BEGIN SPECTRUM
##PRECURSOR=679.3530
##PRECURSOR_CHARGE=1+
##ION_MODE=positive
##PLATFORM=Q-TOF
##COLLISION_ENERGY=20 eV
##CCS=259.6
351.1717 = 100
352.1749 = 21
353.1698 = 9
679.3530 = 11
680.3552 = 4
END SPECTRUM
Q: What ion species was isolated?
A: [2M+Na]+
Q: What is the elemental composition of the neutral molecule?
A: C16H28N2O3S
Q: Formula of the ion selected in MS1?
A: C32H56N4NaO6S2+
Q: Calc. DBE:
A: 4
